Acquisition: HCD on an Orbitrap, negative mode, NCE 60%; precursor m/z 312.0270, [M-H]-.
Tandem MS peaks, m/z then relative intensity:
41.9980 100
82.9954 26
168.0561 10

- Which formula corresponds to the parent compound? C15H11N3OS2
- Present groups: amide; aniline nitrogen; benzene ring; pyridine; thiophene
- Write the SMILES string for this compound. O=C(NC(=S)Nc1cccc2ncccc12)c1cccs1
